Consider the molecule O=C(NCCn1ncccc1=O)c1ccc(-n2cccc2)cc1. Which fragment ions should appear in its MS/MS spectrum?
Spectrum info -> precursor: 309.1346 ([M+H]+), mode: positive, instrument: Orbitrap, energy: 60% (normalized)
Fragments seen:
DOMINANT, 30-100%: m/z 115.054, 142.065 [C10H8N+], 170.060 [C11H8NO+]
MINOR, 0-5%: m/z 123.055 [C6H7N2O+], 141.057 [C10H7N+], 160.076, 213.103 [C13H13N2O+]
